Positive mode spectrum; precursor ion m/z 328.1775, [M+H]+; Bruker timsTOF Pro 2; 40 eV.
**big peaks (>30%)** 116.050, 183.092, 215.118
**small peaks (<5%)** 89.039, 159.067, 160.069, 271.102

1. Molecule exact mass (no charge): 327.1695
2. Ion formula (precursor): C17H22N5O2+
3. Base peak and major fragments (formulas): 215.118 C13H15N2O+; 183.092 C12H11N2+; 116.050 C8H6N+; 89.039 C7H5+
4. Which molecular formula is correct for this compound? C17H21N5O2
5. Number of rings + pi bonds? 10
6. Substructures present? methoxy, tertiary amine, nitrile, benzene ring, pyrrolidine
7. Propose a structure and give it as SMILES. CCn1c(C2CC(OC)CN2Cc2cccc(C#N)c2)n[nH]c1=O
